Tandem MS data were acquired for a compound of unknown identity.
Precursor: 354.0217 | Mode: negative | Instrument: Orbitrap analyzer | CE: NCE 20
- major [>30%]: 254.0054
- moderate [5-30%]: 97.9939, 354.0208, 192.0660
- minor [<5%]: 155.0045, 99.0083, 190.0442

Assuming [M-H]-, what neutral mass results? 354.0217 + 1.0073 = 355.0290 Da.
65 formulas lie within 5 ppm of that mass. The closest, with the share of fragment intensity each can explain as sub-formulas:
C14H12ClFN3O3P +0.3 ppm, 100%
C10H11F2N3O7S +1.1 ppm, 100%
C8H13F4N3O4S2 +1.7 ppm, 100%
C13H13N3O5S2 -1.9 ppm, 100%
Tie-break: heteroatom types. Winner C13H13N3O5S2 (-1.9 ppm, RDBE 9); runner-up C10H11F2N3O7S needs more element kinds.
With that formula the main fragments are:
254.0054 C9H8N3O2S2-, loss of C4H4O3
192.0660 C10H10NO3-, loss of C3H2N2O2S2
155.0045 C6H5NO2S-, loss of C7H7N2O3S
97.9939 C3H2N2S-, loss of C10H10NO5S
Fragments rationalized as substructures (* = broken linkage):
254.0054 *Nc1ccc(S(=O)(=O)Nc2nccs2)cc1
192.0660 *c1ccc(NC(=O)CCC(=O)O)cc1
97.9939 *Nc1nccs1
Confirmed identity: succinylsulfathiazole, C13H13N3O5S2, O=C(O)CCC(=O)Nc1ccc(S(=O)(=O)Nc2nccs2)cc1
Which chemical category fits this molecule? Benzene and substituted derivatives / Benzenesulfonamides
